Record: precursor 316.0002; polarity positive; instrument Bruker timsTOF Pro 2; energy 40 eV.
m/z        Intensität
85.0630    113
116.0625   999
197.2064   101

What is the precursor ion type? [M+H-H2O]+. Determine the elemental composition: C12H16BrNO3S. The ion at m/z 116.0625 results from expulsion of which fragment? C3H7BrNO2S. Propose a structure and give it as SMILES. CC(O)CNS(=O)(=O)C1CC1c1ccccc1Br.
